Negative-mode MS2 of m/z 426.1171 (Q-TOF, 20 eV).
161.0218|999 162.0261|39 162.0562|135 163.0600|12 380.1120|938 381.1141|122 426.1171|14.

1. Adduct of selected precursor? [M+HCOO]-
2. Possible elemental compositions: C19H18F3NO4 (+0.3 ppm), C16H19F4NO5 (-2.7 ppm), C13H23N3O8S (-4.4 ppm), C18H20FNO7 (-9.1 ppm); 123 CHNOPSFCl formulas within 10 ppm
3. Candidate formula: C19H18F3NO4
4. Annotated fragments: 380.1120 C19H17F3NO4-, 162.0562 C9H8NO2-, 161.0218 C7H4F3O-
5. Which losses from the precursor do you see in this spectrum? CH2O2 (formic acid from the adduct) to 380.1120
6. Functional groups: lactam, alcohol, benzene ring, trifluoromethyl
7. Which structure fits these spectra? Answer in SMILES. O=C1CCc2ccc(OCC(O)COc3ccccc3C(F)(F)F)cc2N1
